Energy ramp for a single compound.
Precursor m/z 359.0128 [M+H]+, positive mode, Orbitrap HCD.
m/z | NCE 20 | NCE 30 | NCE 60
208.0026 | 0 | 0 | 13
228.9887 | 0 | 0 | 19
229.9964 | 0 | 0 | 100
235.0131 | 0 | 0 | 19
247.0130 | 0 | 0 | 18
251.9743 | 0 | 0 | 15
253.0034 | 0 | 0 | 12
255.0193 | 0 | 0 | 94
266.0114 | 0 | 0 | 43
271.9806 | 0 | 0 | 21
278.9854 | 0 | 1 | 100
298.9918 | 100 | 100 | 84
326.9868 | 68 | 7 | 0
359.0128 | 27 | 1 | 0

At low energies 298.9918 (C12H6F3N2S2+) dominates the spectrum; 278.9854 (C12H5F2N2S2+) does so at high energies.
- what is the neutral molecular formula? C14H9F3N2O2S2
- Structure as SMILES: COC(=O)c1cc(C(F)(F)F)nc(SCc2cccs2)c1C#N
